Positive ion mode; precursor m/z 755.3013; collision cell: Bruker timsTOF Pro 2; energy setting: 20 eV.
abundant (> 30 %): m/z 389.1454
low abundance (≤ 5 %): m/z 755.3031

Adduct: [2M+Na]+
Formula: C19H21F3N2O2
